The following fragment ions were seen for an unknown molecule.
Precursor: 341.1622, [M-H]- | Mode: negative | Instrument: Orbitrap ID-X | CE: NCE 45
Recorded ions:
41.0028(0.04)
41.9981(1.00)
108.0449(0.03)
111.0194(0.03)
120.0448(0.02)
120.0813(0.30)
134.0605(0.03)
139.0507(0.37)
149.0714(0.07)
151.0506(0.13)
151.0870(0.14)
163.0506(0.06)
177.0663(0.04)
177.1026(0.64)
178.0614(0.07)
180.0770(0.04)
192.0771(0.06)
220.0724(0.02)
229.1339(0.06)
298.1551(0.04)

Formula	C18H22N4O3
Rdbe	10
Groups	amide; tertiary amine; benzene ring; pyrrolidine; pyrimidine
Smiles	C(=O)(CN1CCC(c2cc(=O)[nH]c(=O)[nH]2)C1)Nc1cc(C)cc(C)c1
